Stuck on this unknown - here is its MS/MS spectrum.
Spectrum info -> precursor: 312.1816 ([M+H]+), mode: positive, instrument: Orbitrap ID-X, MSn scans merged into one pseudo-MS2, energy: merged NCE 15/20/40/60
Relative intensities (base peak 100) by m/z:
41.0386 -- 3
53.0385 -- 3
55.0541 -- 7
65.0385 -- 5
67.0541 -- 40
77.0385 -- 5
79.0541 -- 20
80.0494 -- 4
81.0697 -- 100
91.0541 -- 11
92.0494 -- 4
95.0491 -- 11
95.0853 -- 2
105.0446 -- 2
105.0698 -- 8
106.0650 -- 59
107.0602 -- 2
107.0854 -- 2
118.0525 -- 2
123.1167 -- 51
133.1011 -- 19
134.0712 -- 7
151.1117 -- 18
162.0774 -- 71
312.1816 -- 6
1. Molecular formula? C17H21N5O
2. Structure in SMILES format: O=C(Nc1ccccc1-c1nn[nH]n1)C1CCC(C2CC2)CC1
